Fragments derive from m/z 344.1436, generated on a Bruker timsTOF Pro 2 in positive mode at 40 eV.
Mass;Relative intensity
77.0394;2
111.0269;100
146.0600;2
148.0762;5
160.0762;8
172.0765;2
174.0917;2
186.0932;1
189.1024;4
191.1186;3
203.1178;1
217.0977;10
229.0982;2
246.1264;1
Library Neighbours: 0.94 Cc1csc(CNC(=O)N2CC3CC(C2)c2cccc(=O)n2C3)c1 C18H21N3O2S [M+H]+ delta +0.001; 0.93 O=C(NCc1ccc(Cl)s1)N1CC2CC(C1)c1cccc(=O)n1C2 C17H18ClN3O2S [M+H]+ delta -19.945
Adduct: [M+H]+
Candidate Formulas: C26H17N (+0.7 ppm), C9H23FN7O2PS (+2.2 ppm), C18H21N3O2S (+2.6 ppm), C14H27ClFNO3S (-6.1 ppm); 60 CHNOPSFCl formulas within 10 ppm
Formula: C18H21N3O2S
Fragments: 217.0977 C12H13N2O2+, 160.0762 C10H10NO+, 111.0269 C6H7S+
Smiles: Cc1cscc1CNC(=O)N1CC2CC(C1)c1cccc(=O)n1C2
